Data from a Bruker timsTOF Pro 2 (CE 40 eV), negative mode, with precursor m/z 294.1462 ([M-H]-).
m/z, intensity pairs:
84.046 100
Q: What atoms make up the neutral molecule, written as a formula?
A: C14H21N3O4
Q: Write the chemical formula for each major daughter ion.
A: 84.046 C4H6NO-
Q: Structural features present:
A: carboxylic acid, amide, methoxy, pyrazole
Q: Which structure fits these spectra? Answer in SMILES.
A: COCCn1nc(C)c(CNC(=O)C2CC2C(=O)O)c1C
Q: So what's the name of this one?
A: 2-({[1-(2-methoxyethyl)-3,5-dimethyl-1H-pyrazol-4-yl]methyl}carbamoyl)cyclopropane-1-carboxylic acid
